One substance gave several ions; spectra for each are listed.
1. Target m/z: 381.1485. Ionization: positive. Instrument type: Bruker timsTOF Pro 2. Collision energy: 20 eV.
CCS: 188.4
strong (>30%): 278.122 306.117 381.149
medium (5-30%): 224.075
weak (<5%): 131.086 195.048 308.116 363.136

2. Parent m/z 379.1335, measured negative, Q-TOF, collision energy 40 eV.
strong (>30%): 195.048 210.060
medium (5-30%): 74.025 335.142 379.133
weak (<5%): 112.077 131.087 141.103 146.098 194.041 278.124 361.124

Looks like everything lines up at 380.1412 from 381.1485 as [M+H]+; 380.1408 from 379.1335 as [M-H]- neutral.
What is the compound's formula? C18H24N2O5S
Formula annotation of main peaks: from the [M-H]- precursor, 335.142 C17H23N2O3S-, 278.124 C15H20NO2S-, 210.060 C10H12NO2S-, 195.048 C10H11O2S-, 74.025 C2H4NO2-
Which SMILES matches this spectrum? O=C(O)CNC(=O)C1CCN(S(=O)(=O)c2ccc3c(c2)CCCC3)CC1
